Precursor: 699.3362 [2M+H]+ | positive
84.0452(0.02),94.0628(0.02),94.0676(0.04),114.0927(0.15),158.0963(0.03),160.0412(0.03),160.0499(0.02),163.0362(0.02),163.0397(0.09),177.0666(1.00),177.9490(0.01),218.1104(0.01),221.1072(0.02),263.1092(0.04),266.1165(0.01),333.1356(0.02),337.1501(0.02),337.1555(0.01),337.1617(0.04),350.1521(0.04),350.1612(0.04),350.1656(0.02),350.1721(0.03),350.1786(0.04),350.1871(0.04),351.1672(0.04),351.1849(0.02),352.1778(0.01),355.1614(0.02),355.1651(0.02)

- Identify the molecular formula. C17H23N3O5
- Structure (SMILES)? NC(=O)NCc1ccc(C(=O)N(CCC(=O)O)CC2CCCO2)cc1
- Which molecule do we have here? 3-(1-{4-[(carbamoylamino)methyl]phenyl}-N-[(oxolan-2-yl)methyl]formamido)propanoic acid
- Instrument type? Bruker timsTOF Pro 2
- Which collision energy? 60 eV
- CCS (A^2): 257.6
